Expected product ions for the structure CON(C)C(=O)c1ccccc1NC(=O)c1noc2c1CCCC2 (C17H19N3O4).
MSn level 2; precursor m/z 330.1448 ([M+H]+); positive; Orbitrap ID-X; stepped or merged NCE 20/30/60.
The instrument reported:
55.018 17
67.054 3
90.033 5
92.049 3
94.065 4
95.049 3
120.044 7
122.060 2
146.023 18
148.039 5
196.076 2
197.071 3
213.102 2
223.087 2
269.092 100
